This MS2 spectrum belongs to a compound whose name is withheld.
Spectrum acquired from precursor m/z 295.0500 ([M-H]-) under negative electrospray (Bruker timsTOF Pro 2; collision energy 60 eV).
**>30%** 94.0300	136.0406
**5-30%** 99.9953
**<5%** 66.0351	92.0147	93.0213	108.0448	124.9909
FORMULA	C13H13ClN2O4
SMILES	c1(CNC(=O)c2cc(Cl)c[nH]2)cc(C(=O)OC)c(C)o1
